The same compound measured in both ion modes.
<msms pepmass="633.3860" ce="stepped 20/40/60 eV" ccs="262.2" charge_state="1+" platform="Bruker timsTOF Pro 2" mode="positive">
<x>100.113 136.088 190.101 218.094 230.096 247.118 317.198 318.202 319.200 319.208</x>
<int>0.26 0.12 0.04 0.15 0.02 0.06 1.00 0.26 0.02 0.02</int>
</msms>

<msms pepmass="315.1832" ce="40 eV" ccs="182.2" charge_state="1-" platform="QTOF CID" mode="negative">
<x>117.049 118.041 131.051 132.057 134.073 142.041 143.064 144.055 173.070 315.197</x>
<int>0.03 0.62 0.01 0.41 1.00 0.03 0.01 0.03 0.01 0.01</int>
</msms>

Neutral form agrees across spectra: 316.1894 from 633.3860 as [2M+H]+, 316.1905 from 315.1832 as [M-H]-.
From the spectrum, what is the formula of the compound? C17H24N4O2
Annotate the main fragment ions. from the [M-H]- precursor, 144.055 C8H6N3-; 134.073 C7H8N3-; 132.057 C7H6N3-; 118.041 C6H4N3-
Structural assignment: CCC(CC)N1CC(C(=O)Nc2nccnc2C2CC2)CC1=O
